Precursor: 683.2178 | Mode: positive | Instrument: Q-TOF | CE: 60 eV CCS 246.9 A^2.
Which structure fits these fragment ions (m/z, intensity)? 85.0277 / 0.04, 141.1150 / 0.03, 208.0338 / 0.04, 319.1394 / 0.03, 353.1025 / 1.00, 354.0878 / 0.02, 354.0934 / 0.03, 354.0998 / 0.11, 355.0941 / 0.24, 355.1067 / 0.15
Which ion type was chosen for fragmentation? [2M+Na]+. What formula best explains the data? C18H19ClN2O2. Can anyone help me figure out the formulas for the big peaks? 353.1025 C18H19ClN2NaO2+. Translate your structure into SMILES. COc1cc(Cl)c(C)cc1NC(=O)CN1CCc2ccccc21. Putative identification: N-(4-chloro-2-methoxy-5-methylphenyl)-2-(2,3-dihydro-1H-indol-1-yl)acetamide.
